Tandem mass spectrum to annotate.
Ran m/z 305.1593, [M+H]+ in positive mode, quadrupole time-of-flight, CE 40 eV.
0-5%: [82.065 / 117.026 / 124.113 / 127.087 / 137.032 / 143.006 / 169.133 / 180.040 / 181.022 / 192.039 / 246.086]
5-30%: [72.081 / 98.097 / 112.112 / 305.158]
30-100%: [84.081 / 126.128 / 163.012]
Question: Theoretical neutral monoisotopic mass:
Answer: 304.1511
Question: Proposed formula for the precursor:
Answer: C13H20F3N4O+
Question: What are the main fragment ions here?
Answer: 163.012 C5H2F3N2O+; 137.032 C4H4F3N2+; 126.128 C8H16N+; 112.112 C7H14N+; 98.097 C6H12N+; 84.081 C5H10N+; 72.081 C4H10N+
Question: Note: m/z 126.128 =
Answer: C8H16N+
Question: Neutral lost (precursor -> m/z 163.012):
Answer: C8H18N2
Question: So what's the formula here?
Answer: C13H19F3N4O
Question: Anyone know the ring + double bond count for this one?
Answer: 5
Question: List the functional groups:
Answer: amide, tertiary amine, pyrrolidine, imidazole, trifluoromethyl
Question: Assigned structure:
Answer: CCCN1CCCC1CNC(=O)c1nc[nH]c1C(F)(F)F
